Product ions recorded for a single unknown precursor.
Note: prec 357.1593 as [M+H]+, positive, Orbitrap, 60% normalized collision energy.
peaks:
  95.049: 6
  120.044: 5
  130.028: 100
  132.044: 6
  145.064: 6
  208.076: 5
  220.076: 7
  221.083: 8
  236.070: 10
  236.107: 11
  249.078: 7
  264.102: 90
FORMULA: C23H20N2O2
SMILES: CC1Cc2cc(C3Nc4ccccc4C(=O)N3c3ccccc3)ccc2O1
NAME: 2-(2-methyl-2,3-dihydro-1-benzofuran-5-yl)-3-phenyl-2,3-dihydro-4(1H)-quinazolinone
